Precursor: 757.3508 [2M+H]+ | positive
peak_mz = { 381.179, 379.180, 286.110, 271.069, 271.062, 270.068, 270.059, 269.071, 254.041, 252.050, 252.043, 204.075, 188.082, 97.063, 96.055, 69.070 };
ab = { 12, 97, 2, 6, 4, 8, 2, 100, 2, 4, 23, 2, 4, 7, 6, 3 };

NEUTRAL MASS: 378.1726
FORMULA: C18H26N4O3S
NAME: N-cyclooctyl-4-[(1-methyl-1H-1,2,4-triazol-5-yl)methoxy]benzene-1-sulfonamide
SMILES: Cn1ncnc1COc1ccc(S(=O)(=O)NC2CCCCCCC2)cc1
INSTRUMENT: Bruker timsTOF Pro 2
COLLISION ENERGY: 20/40/60 eV combined
CCS: 280.3
